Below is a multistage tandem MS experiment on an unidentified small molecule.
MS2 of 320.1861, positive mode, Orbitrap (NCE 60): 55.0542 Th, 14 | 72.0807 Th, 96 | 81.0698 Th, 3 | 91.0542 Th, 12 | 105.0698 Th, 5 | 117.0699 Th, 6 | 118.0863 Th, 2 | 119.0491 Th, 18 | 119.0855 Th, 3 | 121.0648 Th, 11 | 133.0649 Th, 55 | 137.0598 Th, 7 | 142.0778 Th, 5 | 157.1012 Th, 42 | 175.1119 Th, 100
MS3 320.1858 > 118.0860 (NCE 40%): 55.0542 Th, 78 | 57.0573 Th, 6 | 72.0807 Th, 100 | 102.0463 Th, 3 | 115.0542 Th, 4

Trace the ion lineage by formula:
C18H26NO4+ -(C13H14O2)-> C5H12NO2+
1. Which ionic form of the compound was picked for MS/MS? [M+H]+
2. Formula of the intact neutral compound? C18H25NO4
3. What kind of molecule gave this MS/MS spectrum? Organic acids and derivatives / Carboxylic acids and derivatives
4. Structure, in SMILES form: c1c(CC(=O)NC(C(=O)O)C(C)C)ccc2c1CCC(C)(C)O2
